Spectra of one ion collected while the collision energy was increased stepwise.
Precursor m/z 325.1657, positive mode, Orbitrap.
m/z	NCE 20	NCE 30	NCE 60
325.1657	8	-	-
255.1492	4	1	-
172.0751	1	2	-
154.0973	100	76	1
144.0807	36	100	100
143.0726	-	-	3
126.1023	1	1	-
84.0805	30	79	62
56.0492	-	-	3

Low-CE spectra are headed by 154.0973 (C7H12N3O+); high-CE spectra are headed by 144.0807 (C10H10N+).
Adduct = [M+H]+
Fragments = 154.0973 C7H12N3O+, 144.0807 C10H10N+, 84.0805 C5H10N+
Formula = C18H20N4O2
Smiles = Cc1cccc2c(CC(=O)N3CCCCC3c3ncon3)c[nH]c12
